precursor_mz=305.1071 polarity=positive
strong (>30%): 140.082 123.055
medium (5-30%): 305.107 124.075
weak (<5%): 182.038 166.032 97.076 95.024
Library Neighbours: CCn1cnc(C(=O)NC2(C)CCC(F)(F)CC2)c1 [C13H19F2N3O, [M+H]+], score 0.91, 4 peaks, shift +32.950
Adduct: [M+H]+
Candidate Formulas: C14H16N4O2S (+1.4 ppm), C11H23ClFO4P (-2.7 ppm), C9H11F3N8O (-3.2 ppm), C11H20ClF3N2S (+3.4 ppm); 26 CHNOPSFCl formulas within 5 ppm
Formula: C14H16N4O2S
Fragments: 140.082 C6H10N3O+, 124.075 C7H10NO+, 123.055 C6H7N2O+
Smiles: c1c(C(=O)NC(=S)Nc2cccc(OC)c2)cnn1CC
Name: 1-ethyl-N-[(3-methoxyphenyl)carbamothioyl]-1H-pyrazole-4-carboxamide
Instrument: Orbitrap ID-X
Collision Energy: 20% (normalized)
